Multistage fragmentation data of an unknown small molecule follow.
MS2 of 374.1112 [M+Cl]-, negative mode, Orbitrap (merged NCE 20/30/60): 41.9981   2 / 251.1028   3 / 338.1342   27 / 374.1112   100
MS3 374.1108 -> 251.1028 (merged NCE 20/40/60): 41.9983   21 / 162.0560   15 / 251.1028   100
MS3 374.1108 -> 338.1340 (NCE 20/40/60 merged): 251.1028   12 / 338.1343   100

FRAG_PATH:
C15H21ClN3O6- -(C3H6ClNO2)-> C12H15N2O4-
C15H21ClN3O6- -(ClH)-> C15H20N3O6-
formula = C15H21N3O6
smiles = O=C(NCCO)c1cc(C(=O)NCCO)cc(C(=O)NCCO)c1
name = LM 22A4
